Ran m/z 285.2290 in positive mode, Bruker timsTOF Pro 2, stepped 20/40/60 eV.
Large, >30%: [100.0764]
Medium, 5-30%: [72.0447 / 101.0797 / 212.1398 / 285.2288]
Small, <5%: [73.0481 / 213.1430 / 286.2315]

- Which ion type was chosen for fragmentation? [M+H]+
- Molecule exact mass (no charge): 284.2212
- Report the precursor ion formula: C14H29N4O2+
- Major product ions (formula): 212.1398 C10H18N3O2+; 100.0764 C5H10NO+; 72.0447 C3H6NO+
- Assignment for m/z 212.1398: C10H18N3O2+
- Annotated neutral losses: C4H11N (diethylamine) to 212.1398
- Formula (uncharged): C14H28N4O2
- Index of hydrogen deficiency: 3
- Structural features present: urea; piperazine
- Proposed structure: CCN(CC)C(=O)N1CCN(C(=O)N(CC)CC)CC1
